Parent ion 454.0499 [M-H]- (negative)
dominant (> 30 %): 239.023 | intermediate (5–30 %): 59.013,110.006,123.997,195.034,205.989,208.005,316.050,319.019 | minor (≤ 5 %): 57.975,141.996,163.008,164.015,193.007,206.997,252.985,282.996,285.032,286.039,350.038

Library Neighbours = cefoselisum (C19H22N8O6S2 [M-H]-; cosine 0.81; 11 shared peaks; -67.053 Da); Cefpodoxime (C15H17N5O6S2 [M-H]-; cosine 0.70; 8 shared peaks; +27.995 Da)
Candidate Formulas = C19H11ClF5N5O (-0.1 ppm), C16H9N9O8 (-0.5 ppm), C16H17N5O7S2 (+0.5 ppm); 174 CHNOPSFCl formulas within 5 ppm
Formula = C16H17N5O7S2
Precursor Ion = C16H16N5O7S2-
Diagnostic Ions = 59.013 = acetate or sugar cross-ring ion
Np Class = Amino acids and Peptides > β-lactams
Groups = carboxylic acid, ester, amide, lactam, thioether, thiazole
Name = cefotaxime
Smiles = CON=C(C(=O)NC1C(=O)N2C(C(=O)O)=C(COC(C)=O)CSC12)c1csc(N)n1
Reported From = Melodinus khasianus, Melodinus cochinchinensis
Instrument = Orbitrap ID-X
Collision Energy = NCE 20%
